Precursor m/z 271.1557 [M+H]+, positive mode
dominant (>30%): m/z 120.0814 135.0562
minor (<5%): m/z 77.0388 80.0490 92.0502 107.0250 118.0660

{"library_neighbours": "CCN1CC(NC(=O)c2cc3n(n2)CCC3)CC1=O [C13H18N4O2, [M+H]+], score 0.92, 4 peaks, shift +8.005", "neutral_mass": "270.1481", "formula": "C15H18N4O", "fragments": "135.0562 C7H7N2O+, 120.0814 C8H10N+", "rdbe": "9", "name": "N-[2-(3-methylpyridin-4-yl)ethyl]-5H,6H,7H-pyrrolo[1,2-a]imidazole-2-carboxamide", "smiles": "c1cc(CCNC(=O)c2cn3c(n2)CCC3)c(C)cn1", "instrument": "Bruker timsTOF Pro 2", "collision_energy": "40 eV", "ccs": "166.1"}
